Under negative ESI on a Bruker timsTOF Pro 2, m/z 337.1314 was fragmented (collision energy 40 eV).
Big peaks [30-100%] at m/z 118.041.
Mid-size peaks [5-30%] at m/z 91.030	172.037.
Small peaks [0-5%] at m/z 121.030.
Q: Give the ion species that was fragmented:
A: [M-H]-
Q: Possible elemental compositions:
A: C18H18N4O3 (+2.3 ppm), C12H20F2N4O5 (-4.4 ppm), C11H15FN10O2 (+6.9 ppm), C12H23ClN4O5 (+8.8 ppm); 52 CHNOPSFCl formulas within 10 ppm
Q: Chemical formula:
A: C18H18N4O3
Q: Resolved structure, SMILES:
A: c12ccccn1c(C(NC(=O)c1ccc3c(c1)OCO3)C(C)C)nn2
